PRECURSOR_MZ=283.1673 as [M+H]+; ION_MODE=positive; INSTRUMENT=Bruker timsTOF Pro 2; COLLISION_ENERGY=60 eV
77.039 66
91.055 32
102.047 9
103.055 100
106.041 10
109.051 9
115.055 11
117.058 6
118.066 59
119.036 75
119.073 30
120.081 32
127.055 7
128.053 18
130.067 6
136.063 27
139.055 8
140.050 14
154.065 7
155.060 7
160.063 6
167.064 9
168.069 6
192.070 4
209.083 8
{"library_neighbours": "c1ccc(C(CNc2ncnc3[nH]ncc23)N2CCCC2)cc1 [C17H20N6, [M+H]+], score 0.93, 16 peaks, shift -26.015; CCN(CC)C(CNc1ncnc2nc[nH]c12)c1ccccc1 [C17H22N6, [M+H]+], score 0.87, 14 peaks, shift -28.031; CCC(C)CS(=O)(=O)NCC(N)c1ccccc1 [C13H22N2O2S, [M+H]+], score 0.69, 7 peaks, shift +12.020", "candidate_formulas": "C15H18N6 (+2.6 ppm), C14H22N2O4 (+7.3 ppm), C11H24ClFN4O (-8.0 ppm), C12H24F2N2OS (+8.1 ppm); 18 CHNOPSFCl formulas within 10 ppm", "formula": "C15H18N6", "rdbe": "10", "groups": "tertiary amine, benzene ring, pyrazole, pyrimidine", "smiles": "CN(C)C(CNc1ncnc2[nH]ncc12)c1ccccc1"}
